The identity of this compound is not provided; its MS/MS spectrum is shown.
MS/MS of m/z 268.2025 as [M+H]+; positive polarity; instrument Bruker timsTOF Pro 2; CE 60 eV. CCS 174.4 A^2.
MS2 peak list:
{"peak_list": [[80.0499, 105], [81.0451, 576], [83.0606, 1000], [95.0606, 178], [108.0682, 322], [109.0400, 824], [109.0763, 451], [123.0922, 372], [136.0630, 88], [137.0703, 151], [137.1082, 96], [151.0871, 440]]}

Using [M+H]+, the arithmetic 268.2025 - 1.0073 gives 267.1952 Da for M.
Formula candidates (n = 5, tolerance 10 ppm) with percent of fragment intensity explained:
C7H25N9S -0.5 ppm, 0%
C14H25N3O2 +2.0 ppm, 100%
C9H26ClN7 +5.2 ppm, 27%
C7H22FN9O +7.8 ppm, 24%
Formula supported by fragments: C14H25N3O2, +2.0 ppm, RDBE 4.
With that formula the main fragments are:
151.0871 C8H11N2O+, loss of C6H15NO
137.0703 C7H9N2O+, loss of C7H17NO
123.0922 C7H11N2+, loss of C7H15NO2
109.0763 C6H9N2+, loss of C8H17NO2
109.0400 C5H5N2O+, loss of C9H21NO
108.0682 C6H8N2+, loss of C8H18NO2
83.0606 C4H7N2+, loss of C10H19NO2
81.0451 C4H5N2+, loss of C10H21NO2
80.0499 C5H6N+, loss of C9H20N2O2
Structural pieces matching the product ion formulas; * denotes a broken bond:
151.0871 *C(=O)c1cc(C(C)C)nn1C
123.0922 *c1cc(C(C)C)nn1C
109.0400 *C(=O)c1cc(*)nn1C
83.0606 *c1cc(*)n(C)n1
The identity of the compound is CCC(C)C(O)CNC(=O)c1cc(C(C)C)nn1C, formula C14H25N3O2.
